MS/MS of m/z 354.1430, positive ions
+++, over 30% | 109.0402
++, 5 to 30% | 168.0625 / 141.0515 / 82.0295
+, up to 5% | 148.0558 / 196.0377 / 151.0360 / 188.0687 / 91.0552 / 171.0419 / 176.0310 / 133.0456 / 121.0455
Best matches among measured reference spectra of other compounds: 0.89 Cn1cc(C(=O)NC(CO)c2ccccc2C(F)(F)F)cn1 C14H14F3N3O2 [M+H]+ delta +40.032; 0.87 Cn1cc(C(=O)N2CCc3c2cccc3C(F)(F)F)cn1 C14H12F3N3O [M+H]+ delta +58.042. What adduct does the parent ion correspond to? [M+H]+. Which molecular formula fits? C17H18F3N3O2. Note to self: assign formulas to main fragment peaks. 196.0377 C10H5F3N+; 141.0515 C8H7F2+. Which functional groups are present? amide; benzene ring; morpholine; pyrazole; trifluoromethyl. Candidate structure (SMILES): Cc1[nH]ncc1C(=O)N1CC(c2cccc(C(F)(F)F)c2)OCC1C. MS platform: Bruker timsTOF Pro 2. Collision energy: 60 eV. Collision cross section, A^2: 174.7.
